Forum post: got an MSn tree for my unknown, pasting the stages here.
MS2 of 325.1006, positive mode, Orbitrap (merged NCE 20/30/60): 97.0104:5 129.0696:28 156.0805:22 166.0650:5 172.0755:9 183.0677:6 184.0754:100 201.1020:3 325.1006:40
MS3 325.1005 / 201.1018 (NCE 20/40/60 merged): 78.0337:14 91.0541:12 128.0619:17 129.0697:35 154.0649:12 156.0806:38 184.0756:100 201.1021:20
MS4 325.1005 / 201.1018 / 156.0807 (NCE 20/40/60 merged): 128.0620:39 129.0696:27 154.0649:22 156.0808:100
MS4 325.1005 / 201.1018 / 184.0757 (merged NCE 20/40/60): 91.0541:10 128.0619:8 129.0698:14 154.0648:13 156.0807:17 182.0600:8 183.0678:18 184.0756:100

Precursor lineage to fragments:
C18H17N2O2S+, minus C6H4OS gives C12H13N2O+, minus CH3NO gives C11H10N+
C18H17N2O2S+, minus C6H4OS gives C12H13N2O+, minus H3N gives C12H10NO+
ADDUCT	[M+H]+
FORMULA	C18H16N2O2S
SMILES	O=C(Cc1ccsc1)NCc1cccnc1Oc1ccccc1
NAME	N-[(2-PHENOXYPYRIDIN-3-YL)METHYL]-2-(THIOPHEN-3-YL)ACETAMIDE
